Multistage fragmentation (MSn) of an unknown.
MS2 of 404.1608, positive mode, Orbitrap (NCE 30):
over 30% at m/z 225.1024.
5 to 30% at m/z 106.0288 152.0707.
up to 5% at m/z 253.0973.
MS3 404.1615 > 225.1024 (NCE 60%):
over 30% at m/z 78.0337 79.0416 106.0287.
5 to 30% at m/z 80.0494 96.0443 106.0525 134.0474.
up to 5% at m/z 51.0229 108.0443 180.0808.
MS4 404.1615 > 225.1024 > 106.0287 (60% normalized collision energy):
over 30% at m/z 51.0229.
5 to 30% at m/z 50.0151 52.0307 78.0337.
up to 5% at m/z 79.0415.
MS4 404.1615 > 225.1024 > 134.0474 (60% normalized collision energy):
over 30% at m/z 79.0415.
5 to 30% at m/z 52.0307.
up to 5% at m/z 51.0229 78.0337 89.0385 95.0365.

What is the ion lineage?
C23H22N3O4+ -(C9H9NO3)-> C14H13N2O+ -(C8H9N)-> C6H4NO+
C23H22N3O4+ -(C9H9NO3)-> C14H13N2O+ -(C7H7)-> C7H6N2O+
Q: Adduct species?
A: [M+H]+
Q: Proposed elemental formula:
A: C23H21N3O4
Q: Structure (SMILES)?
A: O=C(NC(Cc1ccccc1)C(=O)Nc1ccc2c(c1)OCCO2)c1cccnc1
